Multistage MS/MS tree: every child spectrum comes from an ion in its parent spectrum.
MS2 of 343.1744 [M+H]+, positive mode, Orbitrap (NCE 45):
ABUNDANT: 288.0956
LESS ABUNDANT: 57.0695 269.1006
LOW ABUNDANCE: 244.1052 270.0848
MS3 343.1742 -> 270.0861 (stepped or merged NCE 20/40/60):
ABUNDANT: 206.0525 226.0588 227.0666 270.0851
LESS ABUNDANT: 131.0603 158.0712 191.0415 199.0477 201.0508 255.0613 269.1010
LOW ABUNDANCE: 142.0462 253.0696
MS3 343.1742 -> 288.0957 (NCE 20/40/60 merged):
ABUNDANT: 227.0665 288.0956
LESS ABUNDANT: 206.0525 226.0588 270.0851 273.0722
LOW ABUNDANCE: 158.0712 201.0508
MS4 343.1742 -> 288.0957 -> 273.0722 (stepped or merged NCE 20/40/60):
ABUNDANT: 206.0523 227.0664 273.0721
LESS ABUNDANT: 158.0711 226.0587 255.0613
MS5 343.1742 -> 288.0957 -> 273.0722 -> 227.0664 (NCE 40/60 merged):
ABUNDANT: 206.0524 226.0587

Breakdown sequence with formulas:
C16H22F3N4O+ -(C4H11N)-> C12H11F3N3O+
C16H22F3N4O+ -(CH10FN)-> C15H12F2N3O+ -(CH3)-> C14H9F2N3O+
Elemental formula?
C16H21F3N4O
Assigned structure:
CC(C)CNC(=O)c1cc2nc(C(C)(C)C)cc(C(F)(F)F)n2n1
Which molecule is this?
5-tert-butyl-N-(2-methylpropyl)-7-(trifluoromethyl)pyrazolo[1,5-a]pyrimidine-2-carboxamide
